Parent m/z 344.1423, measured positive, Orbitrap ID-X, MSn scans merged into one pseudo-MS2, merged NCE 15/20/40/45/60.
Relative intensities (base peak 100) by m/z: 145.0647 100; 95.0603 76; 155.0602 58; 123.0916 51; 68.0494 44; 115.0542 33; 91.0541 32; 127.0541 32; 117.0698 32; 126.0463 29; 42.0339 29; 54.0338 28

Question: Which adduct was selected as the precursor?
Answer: [M+H]+
Question: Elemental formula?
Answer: C18H21N3O2S
Question: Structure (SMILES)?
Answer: CCn1cc(CN(C)S(=O)(=O)c2ccc3ccccc3c2)c(C)n1
